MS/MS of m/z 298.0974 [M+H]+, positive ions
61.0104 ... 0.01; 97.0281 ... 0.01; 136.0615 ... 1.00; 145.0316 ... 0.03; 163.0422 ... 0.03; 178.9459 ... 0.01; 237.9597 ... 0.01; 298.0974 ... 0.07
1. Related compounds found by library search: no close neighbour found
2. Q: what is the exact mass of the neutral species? 297.0896
3. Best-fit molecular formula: C11H15N5O3S
4. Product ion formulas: 163.0422 C6H11O3S+; 136.0615 C5H6N5+
5. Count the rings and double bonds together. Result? 7
6. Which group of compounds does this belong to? Nucleosides, nucleotides, and analogues > 5-deoxyribonucleosides > 5-deoxy-5-thionucleosides
7. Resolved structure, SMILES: CSCC1OC(n2cnc3c(N)ncnc32)C(O)C1O
8. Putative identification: 2-(6-aminopurin-9-yl)-5-(methylsulfanylmethyl)oxolane-3,4-diol
9. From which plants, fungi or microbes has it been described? Homo sapiens, Ephedra distachya, among others
10. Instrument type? Orbitrap ID-X
11. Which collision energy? 20% (normalized)
